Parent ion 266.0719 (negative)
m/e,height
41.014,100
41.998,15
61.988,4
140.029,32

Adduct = [M-H]-
Formula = C10H13N5O2S
Precursor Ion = C10H12N5O2S-
Diagnostic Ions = 41.998 = cyanate
Smiles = O=C(Nc1nc(C2CC2)ns1)NC1CCNC1=O
Instrument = Orbitrap ID-X
Collision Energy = NCE 60%
